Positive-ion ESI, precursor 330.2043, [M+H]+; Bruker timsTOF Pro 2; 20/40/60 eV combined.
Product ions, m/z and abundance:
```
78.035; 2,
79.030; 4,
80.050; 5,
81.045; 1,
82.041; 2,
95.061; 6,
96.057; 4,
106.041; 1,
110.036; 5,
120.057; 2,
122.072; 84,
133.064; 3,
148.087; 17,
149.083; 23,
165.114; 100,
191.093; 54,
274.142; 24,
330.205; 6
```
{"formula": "C16H23N7O", "smiles": "CC(C)(C)n1cc(NC(=O)N2CCN(c3ncccn3)CC2)cn1"}
